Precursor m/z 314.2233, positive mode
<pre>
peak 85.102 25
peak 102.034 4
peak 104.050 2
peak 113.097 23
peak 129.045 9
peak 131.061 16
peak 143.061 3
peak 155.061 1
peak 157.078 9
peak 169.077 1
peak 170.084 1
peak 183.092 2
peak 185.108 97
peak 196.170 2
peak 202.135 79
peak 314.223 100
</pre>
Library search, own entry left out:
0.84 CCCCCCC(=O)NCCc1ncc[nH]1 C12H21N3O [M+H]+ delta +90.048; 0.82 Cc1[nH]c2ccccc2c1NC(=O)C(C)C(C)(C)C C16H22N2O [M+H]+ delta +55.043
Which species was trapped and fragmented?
[M+H]+
Suggest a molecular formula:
C19H27N3O
Major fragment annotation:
202.135 C12H16N3+, 185.108 C12H13N2+, 85.102 C6H13+
2D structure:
CCC(CC)CC(=O)NC1CCN(c2ccc(C#N)cc2)CC1
Which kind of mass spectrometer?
Bruker timsTOF Pro 2
Energy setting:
20/40/60 eV combined
CCS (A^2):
184.6
